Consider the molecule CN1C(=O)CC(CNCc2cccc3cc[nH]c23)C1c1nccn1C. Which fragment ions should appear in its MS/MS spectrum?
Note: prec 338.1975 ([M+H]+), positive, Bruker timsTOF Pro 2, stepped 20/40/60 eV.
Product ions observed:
98.061 34
103.055 45
121.077 24
130.066 999
149.072 67
209.141 223
338.199 59
